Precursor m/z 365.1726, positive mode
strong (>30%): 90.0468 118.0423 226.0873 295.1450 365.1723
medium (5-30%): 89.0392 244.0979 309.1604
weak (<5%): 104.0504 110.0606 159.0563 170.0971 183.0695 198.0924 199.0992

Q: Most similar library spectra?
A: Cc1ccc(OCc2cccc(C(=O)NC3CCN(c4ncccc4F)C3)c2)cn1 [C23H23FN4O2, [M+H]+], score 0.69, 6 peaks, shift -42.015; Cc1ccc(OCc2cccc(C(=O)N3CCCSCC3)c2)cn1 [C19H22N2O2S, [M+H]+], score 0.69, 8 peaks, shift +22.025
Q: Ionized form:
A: [M+H]+
Q: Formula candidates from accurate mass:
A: C19H20N6O2 (+1.5 ppm), C11H21F5N6O2 (+1.9 ppm), C13H27F3N2O4S (+2.6 ppm), C18H30ClFO2S (+3.9 ppm); 75 CHNOPSFCl formulas within 10 ppm
Q: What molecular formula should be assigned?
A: C19H20N6O2
Q: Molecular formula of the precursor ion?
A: C19H21N6O2+
Q: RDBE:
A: 13
Q: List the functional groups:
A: amide, benzene ring, pyridine, pyrrolidine
Q: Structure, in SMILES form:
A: Cc1ccc(OCc2cccc(C(=O)N3CCCC3c3nnn[nH]3)c2)cn1
Q: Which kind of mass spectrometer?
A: Bruker timsTOF Pro 2
Q: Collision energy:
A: 20/40/60 eV combined
Q: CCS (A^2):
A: 180.0
